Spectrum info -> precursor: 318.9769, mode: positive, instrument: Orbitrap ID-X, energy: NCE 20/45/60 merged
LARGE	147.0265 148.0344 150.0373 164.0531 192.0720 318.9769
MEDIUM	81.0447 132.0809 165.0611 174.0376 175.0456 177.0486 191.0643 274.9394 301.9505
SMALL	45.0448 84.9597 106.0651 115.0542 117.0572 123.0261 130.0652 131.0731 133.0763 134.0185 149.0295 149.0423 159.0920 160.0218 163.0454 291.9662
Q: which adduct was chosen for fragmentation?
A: [M+H]+
Q: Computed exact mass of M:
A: 317.9688
Q: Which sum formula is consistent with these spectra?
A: C10H11IN2S
Q: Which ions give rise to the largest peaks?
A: 192.0720 C10H12N2S+, 164.0531 C9H10NS+, 150.0373 C8H8NS+, 148.0344 C9H8S+, 147.0265 C9H7S+
Q: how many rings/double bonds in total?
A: 6
Q: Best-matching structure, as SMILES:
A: Cc1sc(C)c(C2C=CNC=N2)c1I
